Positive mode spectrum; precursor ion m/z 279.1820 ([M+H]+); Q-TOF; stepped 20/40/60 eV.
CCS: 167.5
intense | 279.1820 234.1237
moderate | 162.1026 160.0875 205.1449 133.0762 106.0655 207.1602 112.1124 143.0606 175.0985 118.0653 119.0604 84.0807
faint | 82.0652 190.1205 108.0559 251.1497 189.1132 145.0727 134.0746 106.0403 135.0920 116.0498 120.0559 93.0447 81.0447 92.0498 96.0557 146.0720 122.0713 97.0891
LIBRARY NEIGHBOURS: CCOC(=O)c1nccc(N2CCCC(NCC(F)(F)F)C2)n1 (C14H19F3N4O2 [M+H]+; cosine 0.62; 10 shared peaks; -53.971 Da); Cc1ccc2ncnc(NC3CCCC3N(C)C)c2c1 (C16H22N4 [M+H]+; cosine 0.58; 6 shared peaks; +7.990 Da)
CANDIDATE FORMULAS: C14H22N4O2 (+1.6 ppm), C11H23FN4O3 (-2.5 ppm), C14H30OS2 (+3.3 ppm), C12H27N2O3P (-4.3 ppm), C9H23ClN8 (+4.7 ppm); 7 CHNOPSFCl formulas within 10 ppm
FORMULA: C14H22N4O2
PRECURSOR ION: C14H23N4O2+
FRAGMENTS: 234.1237 C12H16N3O2+, 162.1026 C9H12N3+, 160.0875 C9H10N3+
SMILES: CCOC(=O)c1nccc(N2CCC(C)(N(C)C)C2)n1
